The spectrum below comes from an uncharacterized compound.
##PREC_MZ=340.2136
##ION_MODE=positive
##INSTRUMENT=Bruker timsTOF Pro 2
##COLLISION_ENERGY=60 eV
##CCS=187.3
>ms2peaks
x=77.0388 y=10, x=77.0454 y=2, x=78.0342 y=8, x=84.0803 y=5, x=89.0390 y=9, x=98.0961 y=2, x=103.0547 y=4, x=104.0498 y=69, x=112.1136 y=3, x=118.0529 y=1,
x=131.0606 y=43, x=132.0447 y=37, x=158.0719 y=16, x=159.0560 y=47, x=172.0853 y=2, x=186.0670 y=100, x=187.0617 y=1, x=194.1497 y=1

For [M+H]+ the neutral molecule weighs 340.2136 - 1.0073 = 339.2063.
23 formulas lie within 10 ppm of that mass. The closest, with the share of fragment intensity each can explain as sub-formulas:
C11H27ClFN9 +0.4 ppm, 42%
C19H25N5O +1.2 ppm, 96%
C16H26FN5O2 -2.2 ppm, 50%
C17H30N3O2P -3.7 ppm, 50%
C16H29N5OS -8.7 ppm, 50%
The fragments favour C19H25N5O (+1.2 ppm; RDBE 10).
Diagnostic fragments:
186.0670 C10H8N3O+, loss of C9H18N2
158.0719 C9H8N3+, loss of C10H18N2O
132.0447 C8H6NO+, loss of C11H20N4
104.0498 C7H6N+, loss of C12H20N4O
103.0547 C8H7+, loss of C11H19N5O
89.0390 C7H5+, loss of C12H21N5O
84.0803 C5H10N+, loss of C14H16N4O; tetrahydropyridinium (piperidine type)
78.0342 C5H4N+, loss of C14H22N4O
77.0388 C6H5+, loss of C13H21N5O; phenyl
Product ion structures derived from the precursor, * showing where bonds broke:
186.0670 *C(=O)c1ccc(-n2cncn2)c(C)c1
158.0719 *c1ccc(-n2cncn2)c(C)c1
89.0390 *c1ccc(*)c(C)c1
What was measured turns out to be Cc1cc(C(=O)N2CCC(N3CCCC3)CC2)ccc1-n1cncn1, i.e. C19H25N5O.
